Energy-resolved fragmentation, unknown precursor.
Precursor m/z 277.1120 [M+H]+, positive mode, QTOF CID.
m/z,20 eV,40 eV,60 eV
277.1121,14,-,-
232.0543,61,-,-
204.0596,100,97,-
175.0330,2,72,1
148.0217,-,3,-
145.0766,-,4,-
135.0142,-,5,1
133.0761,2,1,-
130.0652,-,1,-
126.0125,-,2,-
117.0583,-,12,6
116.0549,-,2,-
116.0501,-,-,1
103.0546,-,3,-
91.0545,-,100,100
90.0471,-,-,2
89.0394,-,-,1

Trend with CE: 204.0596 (C10H10N3S+) dominant early, 91.0545 (C7H7+) dominant late.
1. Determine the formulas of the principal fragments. 232.0543 C11H10N3OS+; 204.0596 C10H10N3S+; 175.0330 C9H7N2S+; 91.0545 C7H7+
2. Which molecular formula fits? C13H16N4OS
3. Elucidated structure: CCNC(=O)CNc1nnc(Cc2ccccc2)s1
